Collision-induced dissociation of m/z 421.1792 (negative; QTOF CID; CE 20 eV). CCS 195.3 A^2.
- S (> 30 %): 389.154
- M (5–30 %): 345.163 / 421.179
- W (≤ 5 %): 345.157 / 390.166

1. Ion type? [M-H]-
2. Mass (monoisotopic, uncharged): 422.1875
3. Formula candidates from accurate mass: C14H24F6N6O2 (0.0 ppm), C21H30N2O5S (-2.5 ppm), C18H31FN2O6S (-5.2 ppm); 152 CHNOPSFCl formulas within 10 ppm
4. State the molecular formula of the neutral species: C21H30N2O5S
5. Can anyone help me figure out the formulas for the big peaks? 389.154 C20H25N2O4S-, 345.163 C19H25N2O2S-
6. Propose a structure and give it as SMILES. COC(=O)C1(NC(=O)CCc2ccc(S(=O)(=O)N3CCCC3)cc2)CCCCC1
